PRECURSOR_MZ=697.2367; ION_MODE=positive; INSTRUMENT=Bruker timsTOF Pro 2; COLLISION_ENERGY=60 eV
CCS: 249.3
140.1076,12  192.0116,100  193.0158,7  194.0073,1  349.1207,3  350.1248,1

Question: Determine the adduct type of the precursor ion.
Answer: [2M+H]+
Question: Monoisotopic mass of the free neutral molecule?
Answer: 348.1144
Question: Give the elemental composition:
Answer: C17H20N2O4S
Question: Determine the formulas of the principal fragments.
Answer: 192.0116 C9H6NO2S+, 140.1076 C8H14NO+
Question: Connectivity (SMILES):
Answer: O=C(O)CCC1CCCCN1C(=O)c1ccc2c(c1)NC(=O)CS2
Question: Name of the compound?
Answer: 3-[1-(3-oxo-3,4-dihydro-2H-1,4-benzothiazine-6-carbonyl)piperidin-2-yl]propanoic acid
